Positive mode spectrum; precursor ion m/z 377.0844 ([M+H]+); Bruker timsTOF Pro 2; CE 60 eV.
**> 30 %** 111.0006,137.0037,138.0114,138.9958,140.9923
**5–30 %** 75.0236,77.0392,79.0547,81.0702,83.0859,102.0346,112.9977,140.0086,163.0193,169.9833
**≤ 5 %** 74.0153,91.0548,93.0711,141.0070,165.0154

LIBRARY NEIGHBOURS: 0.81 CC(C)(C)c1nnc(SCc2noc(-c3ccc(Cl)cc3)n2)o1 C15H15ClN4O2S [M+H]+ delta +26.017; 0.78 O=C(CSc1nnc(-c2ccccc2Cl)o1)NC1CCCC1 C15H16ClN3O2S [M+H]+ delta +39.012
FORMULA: C17H17ClN4O2S
SMILES: Clc1ccc(-c2nc(CSc3nnc(C4CCCCC4)o3)no2)cc1
